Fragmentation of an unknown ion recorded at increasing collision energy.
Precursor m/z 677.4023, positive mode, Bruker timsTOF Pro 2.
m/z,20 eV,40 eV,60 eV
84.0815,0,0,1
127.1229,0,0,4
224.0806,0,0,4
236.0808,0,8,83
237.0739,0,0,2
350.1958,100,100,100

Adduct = [2M+Na]+
Formula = C18H25N5O
Smiles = CCN1CCN(CCC(=O)Nc2ccn(-c3ccccc3)n2)CC1
